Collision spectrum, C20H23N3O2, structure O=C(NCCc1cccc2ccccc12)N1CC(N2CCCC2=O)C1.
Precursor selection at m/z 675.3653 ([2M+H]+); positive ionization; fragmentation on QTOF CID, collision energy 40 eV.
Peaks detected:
strong (>30%): 338.187
medium (5-30%): 141.102 155.086 167.082
weak (<5%): 124.075 196.108
CCS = 254.2
